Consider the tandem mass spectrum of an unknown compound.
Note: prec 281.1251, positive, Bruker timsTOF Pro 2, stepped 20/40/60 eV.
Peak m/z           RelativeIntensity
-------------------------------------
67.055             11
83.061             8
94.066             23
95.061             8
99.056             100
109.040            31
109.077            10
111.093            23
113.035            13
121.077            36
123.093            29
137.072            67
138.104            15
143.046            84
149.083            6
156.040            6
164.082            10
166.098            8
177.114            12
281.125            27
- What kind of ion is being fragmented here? [M+H]+
- What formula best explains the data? C12H16N4O4
- Proposed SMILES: COCc1nn(Cc2nc(C3CCCC3)no2)c(=O)o1
- Name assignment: 3-[(3-cyclopentyl-1,2,4-oxadiazol-5-yl)methyl]-5-(methoxymethyl)-2,3-dihydro-1,3,4-oxadiazol-2-one
